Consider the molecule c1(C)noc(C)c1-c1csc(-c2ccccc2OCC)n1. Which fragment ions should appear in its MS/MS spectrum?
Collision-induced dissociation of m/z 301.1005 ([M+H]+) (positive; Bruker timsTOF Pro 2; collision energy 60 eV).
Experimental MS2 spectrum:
(70.9951,11);
(85.0109,18);
(92.0495,12);
(95.9906,13);
(102.0338,18);
(110.0062,18);
(111.0138,13);
(111.9979,15);
(112.0218,15);
(113.0053,7);
(120.0446,100);
(137.0065,37);
(152.0165,8);
(175.0351,7);
(200.0418,6);
(201.0486,25);
(202.0324,22) = C11H8NOS+;
(203.0313,13);
(229.0436,32) = C12H9N2OS+;
(243.0223,14)
CCS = 166.8
